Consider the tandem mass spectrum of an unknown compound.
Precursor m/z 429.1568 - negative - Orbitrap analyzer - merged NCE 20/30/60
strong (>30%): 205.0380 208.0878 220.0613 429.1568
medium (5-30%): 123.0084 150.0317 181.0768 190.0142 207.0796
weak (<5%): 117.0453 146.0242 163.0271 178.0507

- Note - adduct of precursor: [M-H]-
- Give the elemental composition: C24H22N4O4
- Inferred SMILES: COc1ccc(C(=O)NCC(=O)Nc2ccc(-n3cnc4ccccc43)cc2)cc1OC
